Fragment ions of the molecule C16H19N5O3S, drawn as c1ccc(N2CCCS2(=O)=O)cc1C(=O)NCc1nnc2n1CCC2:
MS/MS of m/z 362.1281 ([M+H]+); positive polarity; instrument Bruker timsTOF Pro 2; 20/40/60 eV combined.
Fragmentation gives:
Big peaks [above 30% of base peak]:
224.0380 [C10H10NO3S+]; 362.1283 [C16H20N5O3S+]
Mid-size peaks [5-30%]:
104.0499 [C7H6N+]; 105.0704; 117.0580 [C8H7N+]; 122.0719 [C6H8N3+]; 132.0450 [C8H6NO+]; 132.0813 [C9H10N+]; 196.0436 [C9H10NO2S+]
Small peaks [below 5%]:
77.0388 [C6H5+]; 120.0450 [C7H6NO+]; 130.0657 [C9H8N+]; 131.0730 [C9H9N+]; 147.0677 [C7H7N4+]; 226.0365; 270.1350 [C14H16N5O+]
Ion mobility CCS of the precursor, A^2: 186.8
